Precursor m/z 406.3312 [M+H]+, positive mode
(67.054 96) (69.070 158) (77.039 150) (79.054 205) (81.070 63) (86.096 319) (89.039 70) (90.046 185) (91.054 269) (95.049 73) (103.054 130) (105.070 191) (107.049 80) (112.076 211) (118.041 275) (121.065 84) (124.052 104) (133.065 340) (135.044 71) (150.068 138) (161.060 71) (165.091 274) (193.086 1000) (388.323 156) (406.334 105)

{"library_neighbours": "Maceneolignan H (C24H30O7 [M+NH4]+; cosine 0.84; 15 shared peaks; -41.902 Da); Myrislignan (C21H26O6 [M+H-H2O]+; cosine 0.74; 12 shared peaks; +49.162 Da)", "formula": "C25H43NO3", "fragments": "133.065 C9H9O+, 118.041 C8H6O+, 86.096 C5H12N+", "instrument": "Orbitrap ID-X, MSn scans merged into one pseudo-MS2", "collision_energy": "merged NCE 20/30/40/60"}
